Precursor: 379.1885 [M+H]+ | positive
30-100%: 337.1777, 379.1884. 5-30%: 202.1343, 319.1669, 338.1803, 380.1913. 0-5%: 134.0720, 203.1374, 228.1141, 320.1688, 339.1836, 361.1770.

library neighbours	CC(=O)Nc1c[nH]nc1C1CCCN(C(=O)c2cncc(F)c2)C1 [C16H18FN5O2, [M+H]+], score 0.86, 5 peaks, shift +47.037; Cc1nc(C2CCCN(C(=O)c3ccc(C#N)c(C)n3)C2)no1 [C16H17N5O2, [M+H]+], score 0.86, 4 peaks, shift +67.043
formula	C20H22N6O2
smiles	CC(=O)Nc1cccnc1NC(=O)c1nc(C)n(-c2ccccc2C(C)C)n1
name	N-(3-acetamidopyridin-2-yl)-5-methyl-1-[2-(propan-2-yl)phenyl]-1H-1,2,4-triazole-3-carboxamide
instrument	Bruker timsTOF Pro 2
collision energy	20 eV
ccs	196.5
